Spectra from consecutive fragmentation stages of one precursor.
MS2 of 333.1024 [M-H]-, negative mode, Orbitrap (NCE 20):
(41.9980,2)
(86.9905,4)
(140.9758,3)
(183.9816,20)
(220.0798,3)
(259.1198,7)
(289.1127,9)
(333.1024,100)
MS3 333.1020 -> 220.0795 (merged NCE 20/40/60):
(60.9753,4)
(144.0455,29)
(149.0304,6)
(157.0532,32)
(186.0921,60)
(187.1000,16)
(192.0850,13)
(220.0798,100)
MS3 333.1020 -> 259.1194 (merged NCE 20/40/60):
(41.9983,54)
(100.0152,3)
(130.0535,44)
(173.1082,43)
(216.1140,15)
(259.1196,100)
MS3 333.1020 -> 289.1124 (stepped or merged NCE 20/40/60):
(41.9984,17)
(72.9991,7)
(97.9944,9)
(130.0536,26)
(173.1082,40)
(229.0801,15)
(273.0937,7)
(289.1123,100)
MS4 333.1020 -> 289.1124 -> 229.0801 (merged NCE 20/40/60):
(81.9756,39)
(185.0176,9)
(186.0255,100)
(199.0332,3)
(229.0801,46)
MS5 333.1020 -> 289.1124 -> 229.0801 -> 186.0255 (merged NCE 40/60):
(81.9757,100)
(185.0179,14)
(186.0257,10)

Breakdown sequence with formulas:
C15H17N4O3S- -(C3H3N3O2)-> C12H14NOS-
C15H17N4O3S- -(CO2)-> C14H17N4OS- -(CH4N2O)-> C13H13N2S- -(C3H7)-> C10H6N2S-
{"formula": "C15H18N4O3S", "smiles": "CCCCc1ccc(NC(=O)CSc2n[nH]c(=O)[nH]c2=O)cc1"}
